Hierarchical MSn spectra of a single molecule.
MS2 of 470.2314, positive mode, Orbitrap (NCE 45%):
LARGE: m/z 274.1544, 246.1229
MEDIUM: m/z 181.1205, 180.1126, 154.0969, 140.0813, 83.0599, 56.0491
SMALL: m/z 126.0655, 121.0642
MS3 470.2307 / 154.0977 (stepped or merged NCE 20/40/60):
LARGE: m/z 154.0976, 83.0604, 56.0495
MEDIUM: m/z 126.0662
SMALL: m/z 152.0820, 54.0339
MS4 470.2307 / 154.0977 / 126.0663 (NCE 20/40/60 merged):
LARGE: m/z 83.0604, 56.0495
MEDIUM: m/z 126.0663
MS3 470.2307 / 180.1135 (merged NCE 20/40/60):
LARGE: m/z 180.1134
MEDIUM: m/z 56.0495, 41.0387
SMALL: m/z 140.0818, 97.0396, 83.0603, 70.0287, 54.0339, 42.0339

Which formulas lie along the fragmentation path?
C25H33ClN5O2+, minus C18H21ClN2O gives C7H12N3O+, minus C2H4 gives C5H8N3O+
C25H33ClN5O2+, minus C16H19ClN2O gives C9H14N3O+
Adduct	[M+H]+
Formula	C25H32ClN5O2
Class	Organoheterocyclic compounds > Diazinanes > Piperazines
Name	nefazodone
Smiles	c1(Cl)cccc(N2CCN(CCCn3nc(CC)n(CCOc4ccccc4)c3=O)CC2)c1
